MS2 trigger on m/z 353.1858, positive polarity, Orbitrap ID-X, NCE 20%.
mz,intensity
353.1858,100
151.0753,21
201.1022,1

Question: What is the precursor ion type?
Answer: [M+H]+
Question: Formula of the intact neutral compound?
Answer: C21H24N2O3
Question: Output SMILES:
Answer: COc1cc(CN2CCCC(c3nc4ccccc4o3)C2)cc(OC)c1
